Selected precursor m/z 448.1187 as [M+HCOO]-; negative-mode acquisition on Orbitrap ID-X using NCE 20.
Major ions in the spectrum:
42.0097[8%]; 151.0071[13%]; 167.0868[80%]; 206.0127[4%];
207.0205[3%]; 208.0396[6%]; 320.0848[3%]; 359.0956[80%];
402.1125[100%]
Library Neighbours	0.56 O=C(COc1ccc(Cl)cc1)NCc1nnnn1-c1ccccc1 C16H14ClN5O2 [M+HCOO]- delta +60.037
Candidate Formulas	C11H23ClFN7O4S (0.0 ppm), C10H20F6N5O3P (-0.7 ppm), C22H18ClN5O (+1.3 ppm), C14H16F3N7O4 (-2.7 ppm), C16H19F6NO4 (-3.3 ppm); 74 CHNOPSFCl formulas within 5 ppm
Formula	C22H18ClN5O
Rdbe	16
Smiles	O=C(NCc1nnnn1-c1ccc(Cl)cc1)C(c1ccccc1)c1ccccc1
